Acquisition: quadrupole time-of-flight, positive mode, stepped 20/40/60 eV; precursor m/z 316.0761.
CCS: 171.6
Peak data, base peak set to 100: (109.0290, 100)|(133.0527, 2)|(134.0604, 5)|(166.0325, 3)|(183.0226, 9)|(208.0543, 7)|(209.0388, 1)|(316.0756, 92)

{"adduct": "[M+H]+", "formula": "C15H13N3O3S", "smiles": "n1c(-c2ccc(OC)cc2)nsc1NC(=O)c1ccoc1C"}
